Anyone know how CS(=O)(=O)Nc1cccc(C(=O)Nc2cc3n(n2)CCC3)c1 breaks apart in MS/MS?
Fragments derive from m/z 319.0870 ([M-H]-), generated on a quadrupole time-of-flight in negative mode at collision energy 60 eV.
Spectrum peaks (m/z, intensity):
+++ > 30 %: [90.0361 [C6H4N-] 145.0416 148.0535]
++ 5–30 %: [63.9631 [O2S-] 76.9722 [CHO2S-] 107.0606 [C6H7N2-] 117.0468 [C7H5N2-] 148.0489 160.0509 187.0957 215.0918 239.0953 [C13H11N4O-]]
CCS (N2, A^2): 182.9
